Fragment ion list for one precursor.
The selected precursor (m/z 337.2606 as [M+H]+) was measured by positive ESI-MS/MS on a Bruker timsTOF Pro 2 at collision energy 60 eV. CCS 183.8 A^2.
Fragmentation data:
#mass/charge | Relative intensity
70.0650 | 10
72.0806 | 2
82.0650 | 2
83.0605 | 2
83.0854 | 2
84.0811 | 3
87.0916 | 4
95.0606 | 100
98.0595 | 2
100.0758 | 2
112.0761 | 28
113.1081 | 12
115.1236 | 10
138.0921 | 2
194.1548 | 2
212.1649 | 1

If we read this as [M+H]+, the neutral should be 337.2606 - 1.0073 = 336.2533 Da.
Note: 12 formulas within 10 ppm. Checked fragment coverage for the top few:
C11H32N10S +0.3 ppm, 46%
C18H32N4O2 +2.4 ppm, 100%
C11H29FN10O +7.0 ppm, 45%
C13H30F2N8 -8.4 ppm, 43%
C23H32N2 -9.6 ppm, 79%
Since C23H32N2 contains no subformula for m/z 112.0761, and C18H32N4O2 yields C6H10NO+, the latter is preferred.
Top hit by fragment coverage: C18H32N4O2 [+2.4 ppm, RDBE 5]
Identify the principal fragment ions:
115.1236 C6H15N2+, loss of C12H18N2O2
113.1081 C6H13N2+, loss of C12H20N2O2
112.0761 C6H10NO+, loss of C12H23N3O
95.0606 C5H7N2+, loss of C13H26N2O2
84.0811 C5H10N+, loss of C13H23N3O2
70.0650 C4H8N+, loss of C14H25N3O2
Cleavage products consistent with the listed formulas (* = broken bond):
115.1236 *CN1CCCN(*)CC1
113.1081 *CN1CCCN(*)CC1
95.0606 *Cc1nccn1C
Confirmed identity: 3-hydroxy-5,5-dimethyl-1-{4-[(1-methyl-1H-imidazol-2-yl)methyl]-1,4-diazepan-1-yl}hexan-1-one, C18H32N4O2, N1(C(=O)CC(O)CC(C)(C)C)CCCN(Cc2nccn2C)CC1
